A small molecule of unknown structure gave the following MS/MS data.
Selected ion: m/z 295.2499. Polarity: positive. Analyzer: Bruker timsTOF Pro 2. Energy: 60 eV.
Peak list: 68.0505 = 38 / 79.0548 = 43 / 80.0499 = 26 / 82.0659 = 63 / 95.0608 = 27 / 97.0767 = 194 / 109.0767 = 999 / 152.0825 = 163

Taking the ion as [M+H]+, the neutral mass is 295.2499 - 1.0073 = 294.2426 Da.
3 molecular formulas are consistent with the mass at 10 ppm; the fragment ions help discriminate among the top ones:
C13H31FN4O2 -1.6 ppm, 75%
C16H30N4O +2.2 ppm, 100%
C9H27FN10 +7.5 ppm, 0%
C16H30N4O accounts for the largest share of fragment intensity and is selected (+2.2 ppm, RDBE 4).
Fragment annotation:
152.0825 C7H10N3O+, loss of C9H21N
109.0767 C6H9N2+, loss of C10H22N2O
97.0767 C5H9N2+, loss of C11H22N2O
82.0659 C5H8N+, loss of C11H23N3O
79.0548 C6H7+, loss of C10H24N4O
68.0505 C4H6N+, loss of C12H25N3O
Here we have 1-[(3,5-dimethyl-1H-pyrazol-4-yl)methyl]-3-(2,2-dimethylpropyl)-3-(2-methylpropyl)urea, C16H30N4O, whose SMILES is Cc1n[nH]c(C)c1CNC(=O)N(CC(C)C)CC(C)(C)C.
